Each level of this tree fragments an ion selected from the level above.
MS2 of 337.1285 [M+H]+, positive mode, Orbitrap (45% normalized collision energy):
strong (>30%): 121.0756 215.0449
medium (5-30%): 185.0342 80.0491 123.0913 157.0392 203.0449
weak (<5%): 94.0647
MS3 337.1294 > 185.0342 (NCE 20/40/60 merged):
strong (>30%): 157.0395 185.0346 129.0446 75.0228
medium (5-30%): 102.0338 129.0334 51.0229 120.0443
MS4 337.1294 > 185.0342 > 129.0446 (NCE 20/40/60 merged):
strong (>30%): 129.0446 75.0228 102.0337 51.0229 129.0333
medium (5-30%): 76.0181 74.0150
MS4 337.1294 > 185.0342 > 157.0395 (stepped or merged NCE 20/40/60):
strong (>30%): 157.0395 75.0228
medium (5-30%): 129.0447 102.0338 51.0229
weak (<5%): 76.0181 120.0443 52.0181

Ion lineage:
C18H17N4O3+ -(C8H12N2O)-> C10H5N2O2+ -(C2O2)-> C8H5N2+
C18H17N4O3+ -(C8H12N2O)-> C10H5N2O2+ -(CO)-> C9H5N2O+
formula	C18H16N4O3
smiles	CN(Cc1ccncc1)C(=O)c1cn[nH]c1-c1ccc2c(c1)OCO2
